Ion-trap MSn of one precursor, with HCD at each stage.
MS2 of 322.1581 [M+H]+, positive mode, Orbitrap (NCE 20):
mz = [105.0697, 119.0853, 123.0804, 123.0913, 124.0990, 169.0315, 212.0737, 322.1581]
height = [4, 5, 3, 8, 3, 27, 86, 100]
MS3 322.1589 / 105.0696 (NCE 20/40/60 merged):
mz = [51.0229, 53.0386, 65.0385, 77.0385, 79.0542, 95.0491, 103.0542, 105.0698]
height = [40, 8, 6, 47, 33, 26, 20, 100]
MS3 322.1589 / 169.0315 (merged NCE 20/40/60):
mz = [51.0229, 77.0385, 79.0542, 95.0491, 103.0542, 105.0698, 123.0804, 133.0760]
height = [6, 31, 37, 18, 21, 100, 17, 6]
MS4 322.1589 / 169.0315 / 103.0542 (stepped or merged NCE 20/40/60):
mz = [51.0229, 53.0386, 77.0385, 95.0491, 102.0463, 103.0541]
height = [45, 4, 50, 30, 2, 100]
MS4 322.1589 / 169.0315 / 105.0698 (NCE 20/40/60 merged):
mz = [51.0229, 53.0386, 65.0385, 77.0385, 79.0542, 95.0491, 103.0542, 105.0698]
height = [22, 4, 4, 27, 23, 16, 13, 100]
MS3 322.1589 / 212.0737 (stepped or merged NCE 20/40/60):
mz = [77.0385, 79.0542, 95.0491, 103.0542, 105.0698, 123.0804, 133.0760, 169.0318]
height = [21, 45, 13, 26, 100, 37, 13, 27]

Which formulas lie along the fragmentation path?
C16H24N3O2S+, minus C8H15N3O2S gives C8H9+
C16H24N3O2S+, minus C8H15N3 gives C8H9O2S+, minus H2O2S gives C8H7+
C16H24N3O2S+, minus C8H15N3 gives C8H9O2S+, minus O2S gives C8H9+
C16H24N3O2S+, minus C6H10N2 gives C10H14NO2S+
Molecular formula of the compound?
C16H23N3O2S
In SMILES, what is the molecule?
Cc1ccc(C)c(S(=O)(=O)N(C)Cc2c(C)nn(C)c2C)c1
Can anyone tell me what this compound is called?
N,2,5-trimethyl-N-[(1,3,5-trimethyl-1H-pyrazol-4-yl)methyl]benzenesulfonamide
